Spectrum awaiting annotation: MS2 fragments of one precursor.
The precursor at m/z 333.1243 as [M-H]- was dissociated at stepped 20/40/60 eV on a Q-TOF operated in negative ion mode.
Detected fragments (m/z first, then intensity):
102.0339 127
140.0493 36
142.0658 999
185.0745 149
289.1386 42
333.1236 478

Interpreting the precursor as [M-H]- gives M = 333.1243 + 1.0073, i.e. 334.1316 Da.
Accurate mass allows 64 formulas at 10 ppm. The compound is C20H18N2O3 (-0.5 ppm, 13 rings plus double bonds).
Fragment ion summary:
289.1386 C19H17N2O-, loss of carbon dioxide (CO2)
185.0745 C11H9N2O-, loss of C9H8O2
Fragment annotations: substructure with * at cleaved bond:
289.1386 *C1CC(=O)N(CCc2ccccc2)C1c1ccc(C#N)cc1
185.0745 *C1CC(=O)N(*)C1c1ccc(C#N)cc1
Record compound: 2-(4-cyanophenyl)-5-oxo-1-(2-phenylethyl)pyrrolidine-3-carboxylic acid [C20H18N2O3] c1(C2C(C(=O)O)CC(=O)N2CCc2ccccc2)ccc(C#N)cc1
